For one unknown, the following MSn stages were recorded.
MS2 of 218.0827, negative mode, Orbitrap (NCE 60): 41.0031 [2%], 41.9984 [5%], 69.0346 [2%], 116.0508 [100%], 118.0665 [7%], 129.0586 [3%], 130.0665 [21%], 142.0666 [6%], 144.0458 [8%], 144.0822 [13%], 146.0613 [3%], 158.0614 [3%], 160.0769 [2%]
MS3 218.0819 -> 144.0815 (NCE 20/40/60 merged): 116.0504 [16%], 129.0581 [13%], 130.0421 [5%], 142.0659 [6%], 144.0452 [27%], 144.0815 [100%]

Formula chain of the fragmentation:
C12H12NO3- -(C2H2O3)-> C10H10N-
adduct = [M-H]-
formula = C12H13NO3
smiles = O=C(O)CN1C(=O)CCCc2ccccc21
